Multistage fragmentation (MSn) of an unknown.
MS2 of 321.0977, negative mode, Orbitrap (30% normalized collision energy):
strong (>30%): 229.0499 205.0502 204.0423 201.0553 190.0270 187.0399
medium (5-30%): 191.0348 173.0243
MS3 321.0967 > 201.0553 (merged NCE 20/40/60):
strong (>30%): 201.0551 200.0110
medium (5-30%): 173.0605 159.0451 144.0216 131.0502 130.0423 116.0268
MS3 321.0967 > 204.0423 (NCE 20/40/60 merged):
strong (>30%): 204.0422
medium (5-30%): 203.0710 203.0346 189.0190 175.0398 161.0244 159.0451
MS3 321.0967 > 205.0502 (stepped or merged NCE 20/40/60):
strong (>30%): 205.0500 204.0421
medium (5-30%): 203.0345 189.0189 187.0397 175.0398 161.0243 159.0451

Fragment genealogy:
C16H17O7- -(C4H8O4)-> C12H9O3-
C16H17O7- -(C5H9O3)-> C11H8O4-
C16H17O7- -(C5H8O3)-> C11H9O4-
1. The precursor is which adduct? [M-H]-
2. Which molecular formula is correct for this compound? C16H18O7
3. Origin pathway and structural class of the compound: Polyketides / Naphthalenes / Naphthoquinones
4. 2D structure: CC1OC(CCO)CC2(O)C(=O)c3cccc(O)c3C(=O)C12O
5. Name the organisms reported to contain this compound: Streptomyces hebeiensis
